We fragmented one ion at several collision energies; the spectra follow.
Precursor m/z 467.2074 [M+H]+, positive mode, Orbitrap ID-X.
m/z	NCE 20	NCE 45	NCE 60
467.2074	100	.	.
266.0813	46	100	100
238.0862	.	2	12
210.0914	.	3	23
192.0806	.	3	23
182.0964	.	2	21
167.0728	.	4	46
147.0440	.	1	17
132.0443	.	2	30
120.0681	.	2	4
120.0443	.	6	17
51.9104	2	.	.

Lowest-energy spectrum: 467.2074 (C28H27N4O3+) on top. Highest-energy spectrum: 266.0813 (C16H12NO3+) on top.
{"formula": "C28H26N4O3", "smiles": "O=C(Nc1cccc(C(=O)N2CCC(c3c[nH]c4ncccc34)CC2)c1)C1Cc2ccccc2O1"}
